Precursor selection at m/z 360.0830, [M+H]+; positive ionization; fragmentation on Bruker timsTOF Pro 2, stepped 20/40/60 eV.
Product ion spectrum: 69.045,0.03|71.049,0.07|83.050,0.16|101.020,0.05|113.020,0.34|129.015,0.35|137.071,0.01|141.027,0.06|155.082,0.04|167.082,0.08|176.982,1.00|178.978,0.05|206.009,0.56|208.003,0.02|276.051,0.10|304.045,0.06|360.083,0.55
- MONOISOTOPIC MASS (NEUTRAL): 359.0751
- Fragment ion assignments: 206.009 C7H6F2NO2S+; 176.982 C6H3F2O2S+; 113.020 C6H3F2+
- what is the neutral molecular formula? C14H15F2N3O4S
- RDB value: 8
- Please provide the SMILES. Cc1noc(C2OCCC2CNS(=O)(=O)c2ccc(F)cc2F)n1
